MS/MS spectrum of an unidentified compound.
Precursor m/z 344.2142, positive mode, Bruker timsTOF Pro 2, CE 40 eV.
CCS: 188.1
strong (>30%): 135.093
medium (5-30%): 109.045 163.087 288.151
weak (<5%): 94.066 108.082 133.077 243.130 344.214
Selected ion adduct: [M+H]+. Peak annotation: 288.151 C16H19FN3O+, 163.087 C9H11N2O+, 109.045 C7H6F+. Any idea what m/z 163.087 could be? C9H11N2O+. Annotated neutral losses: C4H8 (butene) to 288.151. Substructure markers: 109.045 = fluorobenzyl. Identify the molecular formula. C20H26FN3O. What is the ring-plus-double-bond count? 9. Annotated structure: Cn1ncc2c1CC(C(=O)N(Cc1cccc(F)c1)C(C)(C)C)CC2.
